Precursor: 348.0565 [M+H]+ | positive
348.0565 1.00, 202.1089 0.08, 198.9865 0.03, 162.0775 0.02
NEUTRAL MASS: 347.0494
FORMULA: C13H14BrN7
GROUPS: pyrazole, pyrimidine, aryl bromide
SMILES: Cc1cc(N2CC(Cn3cc(Br)cn3)C2)n2ncnc2n1
INSTRUMENT: Orbitrap ID-X
COLLISION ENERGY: NCE 20
